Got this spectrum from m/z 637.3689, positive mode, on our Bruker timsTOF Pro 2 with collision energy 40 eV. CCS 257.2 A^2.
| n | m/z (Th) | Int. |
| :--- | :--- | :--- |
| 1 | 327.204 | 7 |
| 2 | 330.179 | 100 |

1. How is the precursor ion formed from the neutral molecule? [2M+Na]+
2. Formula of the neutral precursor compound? C16H25N3O3
3. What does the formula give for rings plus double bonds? 6
